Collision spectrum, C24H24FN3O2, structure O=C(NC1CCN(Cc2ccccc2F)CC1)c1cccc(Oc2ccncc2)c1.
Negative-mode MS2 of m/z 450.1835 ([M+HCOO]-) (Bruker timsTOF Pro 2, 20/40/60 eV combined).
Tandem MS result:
94.030 (342, C5H4NO-), 170.062 (365), 213.109 (50), 404.178 (999, C24H23FN3O2-)
